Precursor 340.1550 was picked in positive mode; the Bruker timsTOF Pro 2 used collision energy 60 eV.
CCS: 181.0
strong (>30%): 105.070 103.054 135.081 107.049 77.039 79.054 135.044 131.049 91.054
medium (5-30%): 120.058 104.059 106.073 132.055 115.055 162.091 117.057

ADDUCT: [M+H]+
CANDIDATE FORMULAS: C20H21NO4 (+2.0 ppm), C13H26FN3O2S2 (+7.9 ppm), C18H20F3NO2 (+9.2 ppm); 46 CHNOPSFCl formulas within 10 ppm
FORMULA: C20H21NO4
FRAGMENTS: 135.081 C9H11O+, 107.049 C7H7O+, 105.070 C8H9+, 103.054 C8H7+, 77.039 C6H5+
SMILES: COc1ccc2c(c1)CN(C(=O)CCc1ccc(C(=O)O)cc1)CC2
